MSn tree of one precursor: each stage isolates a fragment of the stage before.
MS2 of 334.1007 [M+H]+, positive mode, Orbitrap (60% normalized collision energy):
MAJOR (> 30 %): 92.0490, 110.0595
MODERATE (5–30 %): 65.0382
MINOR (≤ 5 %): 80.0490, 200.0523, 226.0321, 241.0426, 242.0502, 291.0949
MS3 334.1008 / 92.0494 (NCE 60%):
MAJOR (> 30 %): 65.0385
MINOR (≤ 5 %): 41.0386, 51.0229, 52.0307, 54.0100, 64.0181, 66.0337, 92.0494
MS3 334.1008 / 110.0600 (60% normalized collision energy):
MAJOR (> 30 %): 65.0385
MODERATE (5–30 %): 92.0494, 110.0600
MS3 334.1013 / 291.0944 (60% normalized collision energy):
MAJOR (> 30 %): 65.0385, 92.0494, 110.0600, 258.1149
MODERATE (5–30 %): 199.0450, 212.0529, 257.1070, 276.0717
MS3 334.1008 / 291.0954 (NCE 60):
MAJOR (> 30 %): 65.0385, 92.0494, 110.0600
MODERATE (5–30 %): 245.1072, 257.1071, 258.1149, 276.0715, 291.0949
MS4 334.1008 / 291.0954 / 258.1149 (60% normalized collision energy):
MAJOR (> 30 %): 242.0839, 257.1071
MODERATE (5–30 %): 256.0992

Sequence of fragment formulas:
C19H16N3OS+, minus C13H10N2OS gives C6H6N+
C19H16N3OS+, minus CHNO gives C18H15N2S+, minus HS gives C18H14N2+
Q: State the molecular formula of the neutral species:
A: C19H15N3OS
Q: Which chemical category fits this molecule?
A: Organoheterocyclic compounds > Thienopyrimidines
Q: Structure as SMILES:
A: Cc1ccc(-c2csc3c(=O)n(Cc4ccccn4)cnc23)cc1
Q: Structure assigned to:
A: 7-(4-METHYLPHENYL)-3-[(PYRIDIN-2-YL)METHYL]-3H,4H-THIENO[3,2-D]PYRIMIDIN-4-ONE
